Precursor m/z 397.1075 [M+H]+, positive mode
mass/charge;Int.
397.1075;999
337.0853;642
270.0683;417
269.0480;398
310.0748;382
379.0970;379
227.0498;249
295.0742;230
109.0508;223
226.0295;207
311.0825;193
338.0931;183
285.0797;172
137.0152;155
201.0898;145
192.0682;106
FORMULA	C20H17ClN4O3
FRAGMENTS	379.0970 C20H16ClN4O2+, 337.0853 C18H14ClN4O+, 310.0748 C17H13ClN3O+, 295.0742 C16H12ClN4+, 270.0683 C16H13ClNO+
RDBE	14
SMILES	COc1ccc2c(c1)C(c1ccc(Cl)cc1)=NC(CC(=O)O)c1nnc(C)n1-2
NAME	I-BET762 carboxylic acid
INSTRUMENT	Orbitrap ID-X, MSn scans merged into one pseudo-MS2
COLLISION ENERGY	NCE 20/40/45/60 merged
